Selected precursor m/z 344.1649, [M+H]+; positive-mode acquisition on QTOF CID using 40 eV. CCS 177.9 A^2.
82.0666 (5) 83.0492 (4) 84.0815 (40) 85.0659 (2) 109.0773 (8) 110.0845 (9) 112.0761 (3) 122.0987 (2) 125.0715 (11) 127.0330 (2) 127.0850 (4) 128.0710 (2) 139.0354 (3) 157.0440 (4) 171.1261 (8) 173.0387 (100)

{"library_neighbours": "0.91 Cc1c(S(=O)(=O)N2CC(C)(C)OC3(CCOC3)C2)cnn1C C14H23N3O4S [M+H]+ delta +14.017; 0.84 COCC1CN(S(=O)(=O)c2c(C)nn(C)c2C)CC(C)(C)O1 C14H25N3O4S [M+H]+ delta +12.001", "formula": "C15H25N3O4S", "smiles": "N1(S(=O)(=O)c2c(C)nn(C)c2C)CC(C)(C)OC2(CCOC2)C1"}
